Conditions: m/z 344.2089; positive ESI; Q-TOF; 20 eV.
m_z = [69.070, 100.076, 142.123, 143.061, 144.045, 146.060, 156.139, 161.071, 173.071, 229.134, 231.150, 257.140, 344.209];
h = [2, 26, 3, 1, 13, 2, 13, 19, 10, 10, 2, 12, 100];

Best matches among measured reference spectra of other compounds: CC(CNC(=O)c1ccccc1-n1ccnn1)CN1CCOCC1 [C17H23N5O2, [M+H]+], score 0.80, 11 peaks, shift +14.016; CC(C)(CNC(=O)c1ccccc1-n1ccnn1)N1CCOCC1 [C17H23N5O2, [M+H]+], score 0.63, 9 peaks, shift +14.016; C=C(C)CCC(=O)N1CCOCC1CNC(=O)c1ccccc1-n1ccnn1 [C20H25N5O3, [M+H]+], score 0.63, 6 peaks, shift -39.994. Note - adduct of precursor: [M+H]+. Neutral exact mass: 343.2008. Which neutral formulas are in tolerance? C13H28F3N5S (-0.4 ppm), C9H27FN9O2P (+2.0 ppm), C18H25N5O2 (+2.3 ppm), C13H25F4N5O (+6.1 ppm), C15H26F5N3 (-8.9 ppm); 28 CHNOPSFCl formulas within 10 ppm. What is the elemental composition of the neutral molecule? C18H25N5O2. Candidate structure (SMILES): CC(C)C(CNC(=O)c1ccccc1-n1ccnn1)N1CCOCC1.
